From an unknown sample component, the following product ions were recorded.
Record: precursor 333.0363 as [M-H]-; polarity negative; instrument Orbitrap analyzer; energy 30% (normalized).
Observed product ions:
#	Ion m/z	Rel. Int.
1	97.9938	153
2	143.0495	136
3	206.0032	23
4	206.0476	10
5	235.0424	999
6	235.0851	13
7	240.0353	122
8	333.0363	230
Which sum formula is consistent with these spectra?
C15H14N2O3S2
What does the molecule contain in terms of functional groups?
sulfonamide; benzene ring; thiazole
SMILES:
CCOc1ccc(S(=O)(=O)Nc2nccs2)c2ccccc12
